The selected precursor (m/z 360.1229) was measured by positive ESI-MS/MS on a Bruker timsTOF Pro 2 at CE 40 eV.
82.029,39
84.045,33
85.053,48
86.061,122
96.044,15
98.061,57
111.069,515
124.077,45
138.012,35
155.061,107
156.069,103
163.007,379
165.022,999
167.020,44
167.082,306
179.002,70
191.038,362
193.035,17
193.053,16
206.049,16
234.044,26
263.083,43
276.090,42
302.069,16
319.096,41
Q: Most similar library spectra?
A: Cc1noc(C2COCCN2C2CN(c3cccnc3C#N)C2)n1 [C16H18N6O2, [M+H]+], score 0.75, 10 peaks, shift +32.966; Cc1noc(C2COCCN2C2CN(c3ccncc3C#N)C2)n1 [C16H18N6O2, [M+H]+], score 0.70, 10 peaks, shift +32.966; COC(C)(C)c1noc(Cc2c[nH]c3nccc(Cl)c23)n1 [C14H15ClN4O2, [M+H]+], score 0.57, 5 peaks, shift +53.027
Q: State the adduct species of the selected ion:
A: [M+H]+
Q: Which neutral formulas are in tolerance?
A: C12H21ClF3N5S (-0.6 ppm), C17H18ClN5O2 (+2.0 ppm), C13H26ClNO6S (-3.7 ppm), C11H17N7O7 (-9.3 ppm); 88 CHNOPSFCl formulas within 10 ppm
Q: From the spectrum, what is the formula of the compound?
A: C17H18ClN5O2
Q: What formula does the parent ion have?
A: C17H19ClN5O2+
Q: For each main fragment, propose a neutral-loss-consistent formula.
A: 191.038 C10H8ClN2+, 167.082 C8H11N2O2+, 165.022 C8H6ClN2+, 163.007 C8H4ClN2+, 156.069 C10H8N2+, 155.061 C10H7N2+, 98.061 C5H8NO+, 86.061 C4H8NO+
Q: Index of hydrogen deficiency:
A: 11
Q: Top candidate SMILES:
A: Cc1noc(C2COCCN2C2CN(c3cccc(Cl)c3C#N)C2)n1
Q: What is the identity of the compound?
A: 2-chloro-6-{3-[3-(3-methyl-1,2,4-oxadiazol-5-yl)morpholin-4-yl]azetidin-1-yl}benzonitrile
